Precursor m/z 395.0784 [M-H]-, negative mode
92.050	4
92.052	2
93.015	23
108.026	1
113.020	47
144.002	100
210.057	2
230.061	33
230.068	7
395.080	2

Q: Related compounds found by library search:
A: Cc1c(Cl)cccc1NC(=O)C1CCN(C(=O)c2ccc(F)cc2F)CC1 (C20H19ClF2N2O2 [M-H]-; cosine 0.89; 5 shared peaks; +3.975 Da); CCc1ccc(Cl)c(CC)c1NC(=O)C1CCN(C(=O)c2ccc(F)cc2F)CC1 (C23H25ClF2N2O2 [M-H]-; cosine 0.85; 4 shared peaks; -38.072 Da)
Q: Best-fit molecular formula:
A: C19H16ClF3N2O2
Q: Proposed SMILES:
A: Fc1ccc(C(=O)N2CCC(C(=O)Nc3ccc(F)cc3Cl)CC2)c(F)c1
Q: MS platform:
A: Bruker timsTOF Pro 2
Q: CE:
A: 40 eV
Q: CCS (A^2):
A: 190.5
